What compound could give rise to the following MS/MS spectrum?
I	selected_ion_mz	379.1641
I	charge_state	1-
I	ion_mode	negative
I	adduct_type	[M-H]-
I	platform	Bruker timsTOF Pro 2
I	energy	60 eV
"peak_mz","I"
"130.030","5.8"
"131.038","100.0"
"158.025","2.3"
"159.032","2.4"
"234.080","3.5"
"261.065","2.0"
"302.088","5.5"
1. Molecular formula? C20H23F3N2O2
2. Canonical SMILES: C1(C(F)(F)F)CCN(C(=O)c2cc3ccc(OCC)cc3[nH]2)CC12CCC2
